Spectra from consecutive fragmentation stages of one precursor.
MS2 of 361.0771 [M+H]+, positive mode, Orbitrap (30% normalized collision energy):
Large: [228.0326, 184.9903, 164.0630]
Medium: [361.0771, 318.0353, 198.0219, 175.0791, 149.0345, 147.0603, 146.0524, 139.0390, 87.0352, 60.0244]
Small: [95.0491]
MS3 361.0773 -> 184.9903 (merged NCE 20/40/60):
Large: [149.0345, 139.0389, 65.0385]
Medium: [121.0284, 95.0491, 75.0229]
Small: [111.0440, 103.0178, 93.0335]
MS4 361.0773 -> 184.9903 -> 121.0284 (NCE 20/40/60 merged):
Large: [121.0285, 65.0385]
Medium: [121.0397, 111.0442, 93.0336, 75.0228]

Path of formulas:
C13H15F2N4O4S+ -(C6H10F2N4)-> C7H5O4S+ -(O2S)-> C7H5O2+
Q: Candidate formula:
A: C13H14F2N4O4S
Q: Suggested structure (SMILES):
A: CN(Cc1ncnn1CC(F)F)S(=O)(=O)c1ccc(C(=O)O)cc1
